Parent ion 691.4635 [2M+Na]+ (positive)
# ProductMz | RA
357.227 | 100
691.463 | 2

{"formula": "C18H30N4O2", "instrument": "Bruker timsTOF Pro 2", "collision_energy": "20/40/60 eV combined", "ccs": "257.6"}
